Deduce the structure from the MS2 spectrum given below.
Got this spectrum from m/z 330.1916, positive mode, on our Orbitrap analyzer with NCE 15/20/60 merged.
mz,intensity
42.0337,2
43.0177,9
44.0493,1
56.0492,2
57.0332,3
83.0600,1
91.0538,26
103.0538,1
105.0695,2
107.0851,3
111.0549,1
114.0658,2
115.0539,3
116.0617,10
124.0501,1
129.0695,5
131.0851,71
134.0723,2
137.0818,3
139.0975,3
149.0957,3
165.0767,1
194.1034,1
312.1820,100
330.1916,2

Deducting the [M+H]+ adduct from the precursor gives 330.1916 - 1.0073 = 329.1843 Da.
For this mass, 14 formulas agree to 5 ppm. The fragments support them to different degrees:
C12H24ClN9 0.0 ppm, 50%
C17H23N5O2 -2.6 ppm, 61%
C9H25ClFN9O -3.5 ppm, 37%
C15H22F3N5 +4.8 ppm, 52%
m/z 43.0177 fits C2H3O+ from C17H23N5O2 but has no sub-formula in C15H22F3N5.
Chosen: C17H23N5O2. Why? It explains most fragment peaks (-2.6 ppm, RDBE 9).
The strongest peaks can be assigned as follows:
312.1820 C17H22N5O+, loss of water (H2O)
131.0851 C10H11+, loss of C7H13N5O2
129.0695 C10H9+, loss of C7H15N5O2
116.0617 C9H8+, loss of C8H16N5O2
107.0851 C8H11+, loss of C9H13N5O2
91.0538 C7H7+, loss of C10H17N5O2; benzyl/tropylium
43.0177 C2H3O+, loss of C15H21N5O
Possible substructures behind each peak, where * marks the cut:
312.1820 *C(C)(C)c1ccc(CNC(=O)N2CCn3nc(C)nc3C2)cc1
131.0851 *Cc1ccc(C(*)(C)C)cc1
129.0695 *Cc1ccc(C(*)(C)C)cc1
116.0617 *c1ccc(C(*)(C)C)cc1
Final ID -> Cc1nc2n(n1)CCN(C(=O)NCc1ccc(C(C)(C)O)cc1)C2 | C17H23N5O2
